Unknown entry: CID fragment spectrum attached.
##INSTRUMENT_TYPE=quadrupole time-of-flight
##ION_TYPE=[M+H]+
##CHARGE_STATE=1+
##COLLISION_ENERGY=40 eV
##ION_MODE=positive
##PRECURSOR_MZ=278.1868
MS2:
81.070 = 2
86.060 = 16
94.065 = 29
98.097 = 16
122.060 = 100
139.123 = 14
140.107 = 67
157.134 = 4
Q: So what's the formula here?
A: C15H23N3O2
Q: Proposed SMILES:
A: CC(=O)N1CCN(Cc2nc(C)ccc2O)C(C)(C)C1
